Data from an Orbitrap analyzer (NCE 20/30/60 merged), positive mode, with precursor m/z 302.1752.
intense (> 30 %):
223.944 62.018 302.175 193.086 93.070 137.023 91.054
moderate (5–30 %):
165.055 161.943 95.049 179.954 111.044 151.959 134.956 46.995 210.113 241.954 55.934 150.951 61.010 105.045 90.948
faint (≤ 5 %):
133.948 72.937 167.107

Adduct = [M+H]+
Candidate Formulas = C18H23NO3 (+0.4 ppm), C13H24ClN5O (+3.3 ppm), C12H24N5O2P (+3.9 ppm), C13H23F4NO2 (+4.8 ppm); 11 CHNOPSFCl formulas within 5 ppm
Formula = C18H23NO3
Fragments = 193.086 C11H13O3+; 165.055 C9H9O3+; 95.049 C6H7O+; 93.070 C7H9+; 91.054 C7H7+
Groups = amide; benzene ring; pyrrolidine
Smiles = CCOc1ccc(C(=O)N2C3C=CCC2CC3)cc1OCC
